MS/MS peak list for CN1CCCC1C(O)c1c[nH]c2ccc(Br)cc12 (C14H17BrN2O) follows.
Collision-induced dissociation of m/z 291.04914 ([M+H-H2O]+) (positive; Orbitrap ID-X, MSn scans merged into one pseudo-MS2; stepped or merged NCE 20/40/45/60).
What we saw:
strong (>30%): 291.04905 [C14H16BrN2+]
medium (5-30%): 84.08052 [C5H10N+] 96.08056 [C6H10N+] 130.06490 [C9H8N+] 207.97564 [C9H7BrN+] 211.12302 [C14H15N2+] 212.13082 [C14H16N2+] 276.02591 [C13H13BrN2+]
weak (<5%): 42.03371 [C2H4N+] 44.04939 [C2H6N+] 68.04919 [C4H6N+] 117.05691 [C8H7N+] 129.05709 [C9H7N+] 183.09152 [C12H11N2+] 184.09960 [C12H12N2+]
